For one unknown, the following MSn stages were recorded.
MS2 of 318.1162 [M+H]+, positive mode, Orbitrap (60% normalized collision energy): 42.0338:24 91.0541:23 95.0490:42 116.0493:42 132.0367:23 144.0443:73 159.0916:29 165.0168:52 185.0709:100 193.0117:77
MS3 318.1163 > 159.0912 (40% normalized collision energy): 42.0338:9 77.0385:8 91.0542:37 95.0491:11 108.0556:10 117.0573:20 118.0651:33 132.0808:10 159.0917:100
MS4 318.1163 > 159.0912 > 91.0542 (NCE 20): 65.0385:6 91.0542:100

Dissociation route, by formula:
C15H14F2N5O+ -(C5H3F2N3O)-> C10H11N2+
Formula	C15H13F2N5O
Name	N-[1-(difluoromethyl)-1H-pyrazol-4-yl]-3-methyl-1-phenyl-1H-pyrazole-4-carboxamide
Smiles	Cc1nn(-c2ccccc2)cc1C(=O)Nc1cnn(C(F)F)c1
